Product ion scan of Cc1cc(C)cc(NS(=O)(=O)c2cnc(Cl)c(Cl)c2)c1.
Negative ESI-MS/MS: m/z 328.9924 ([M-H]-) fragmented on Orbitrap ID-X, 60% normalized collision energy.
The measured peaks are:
119.0734/201 "C8H9N-"
120.0812/999 "C8H10N-"
125.9745/106
145.9563/80 "C5H2Cl2N-"
161.9511/203
193.0762/29
228.0451/33
229.0528/28
265.0295/80
